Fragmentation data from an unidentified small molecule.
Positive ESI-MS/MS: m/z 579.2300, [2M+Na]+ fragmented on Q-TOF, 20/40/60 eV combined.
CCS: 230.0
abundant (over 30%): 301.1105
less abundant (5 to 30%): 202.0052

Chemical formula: C13H18N4OS. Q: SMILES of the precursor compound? O=C(NCc1cn2ccsc2n1)N1CCCCCC1.
